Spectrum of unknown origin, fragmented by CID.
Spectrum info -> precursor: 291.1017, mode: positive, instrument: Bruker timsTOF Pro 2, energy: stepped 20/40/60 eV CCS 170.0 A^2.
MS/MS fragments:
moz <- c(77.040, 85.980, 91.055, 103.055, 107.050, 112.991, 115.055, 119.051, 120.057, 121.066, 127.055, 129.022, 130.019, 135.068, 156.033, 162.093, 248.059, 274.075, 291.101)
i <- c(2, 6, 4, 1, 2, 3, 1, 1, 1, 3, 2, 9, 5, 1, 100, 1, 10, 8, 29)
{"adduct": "[M+H]+", "neutral_mass": "290.0934", "diagnostic_ions": "91.055 = benzyl/tropylium, 77.040 = phenyl", "formula": "C14H15ClN4O", "name": "4-[4-(5-chloropyrimidin-4-yl)piperazin-2-yl]phenol", "smiles": "c1(N2CCNC(c3ccc(O)cc3)C2)ncncc1Cl"}
